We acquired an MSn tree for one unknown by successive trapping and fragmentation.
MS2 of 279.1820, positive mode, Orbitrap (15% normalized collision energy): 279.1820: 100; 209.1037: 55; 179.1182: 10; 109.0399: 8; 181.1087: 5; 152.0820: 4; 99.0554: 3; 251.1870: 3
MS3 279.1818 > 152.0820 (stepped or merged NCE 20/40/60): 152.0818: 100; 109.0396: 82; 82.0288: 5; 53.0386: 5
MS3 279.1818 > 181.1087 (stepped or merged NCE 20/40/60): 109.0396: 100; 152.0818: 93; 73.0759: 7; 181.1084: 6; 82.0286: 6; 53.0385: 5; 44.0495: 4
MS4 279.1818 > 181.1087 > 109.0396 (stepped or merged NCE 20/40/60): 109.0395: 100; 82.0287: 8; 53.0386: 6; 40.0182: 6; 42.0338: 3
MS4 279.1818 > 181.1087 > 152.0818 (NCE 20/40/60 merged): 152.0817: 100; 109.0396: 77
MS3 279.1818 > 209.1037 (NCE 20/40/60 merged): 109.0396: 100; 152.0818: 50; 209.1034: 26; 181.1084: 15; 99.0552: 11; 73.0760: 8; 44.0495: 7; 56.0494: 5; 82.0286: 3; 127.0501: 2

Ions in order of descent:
C14H23N4O2+ -(C7H13NO)-> C7H10N3O+
C14H23N4O2+ -(C6H10O)-> C8H13N4O+ -(C3H8N2)-> C5H5N2O+
C14H23N4O2+ -(C6H10O)-> C8H13N4O+ -(CH3N)-> C7H10N3O+
C14H23N4O2+ -(C5H10)-> C9H13N4O2+
Q: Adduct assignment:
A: [M+H]+
Q: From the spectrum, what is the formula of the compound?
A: C14H22N4O2
Q: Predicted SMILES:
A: CCC(CC)n1ncc(C(=O)N2CCNC(=O)C2)c1C
